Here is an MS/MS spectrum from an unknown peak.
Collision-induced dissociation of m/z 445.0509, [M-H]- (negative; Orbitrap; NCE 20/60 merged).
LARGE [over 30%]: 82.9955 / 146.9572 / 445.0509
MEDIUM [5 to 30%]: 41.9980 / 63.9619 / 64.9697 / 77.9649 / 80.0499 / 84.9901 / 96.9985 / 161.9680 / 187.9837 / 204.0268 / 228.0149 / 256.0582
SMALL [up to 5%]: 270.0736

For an [M-H]- ion, the uncharged species has mass 445.0509 + 1.0073 = 446.0582 Da.
Neutral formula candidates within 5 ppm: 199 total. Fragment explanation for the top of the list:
C18H17F3N2O4S2 0.0 ppm, 100%
C10H19ClF4N6O3S2 -0.7 ppm, 100%
C11H17F2N6O7PS -0.7 ppm, 100%
Tied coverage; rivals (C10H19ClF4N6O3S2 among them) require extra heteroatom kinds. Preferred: C18H17F3N2O4S2, 0.0 ppm, RDBE 10.
Product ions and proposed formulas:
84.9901 CF3O-, loss of C17H16N2O3S2
80.0499 C5H6N-, loss of C13H10F3NO4S2
64.9697 HO2S-, loss of C18H15F3N2O2S
63.9619 O2S-, loss of C18H16F3N2O2S
41.9980 CNO-, loss of C17H16F3NO3S2; cyanate
Fragment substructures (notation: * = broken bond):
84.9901 *OC(F)(F)F
We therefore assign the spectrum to O=C(c1ccc(OC(F)(F)F)cc1)N1CC2CC1CC2NS(=O)(=O)c1cccs1, a compound of formula C18H17F3N2O4S2.
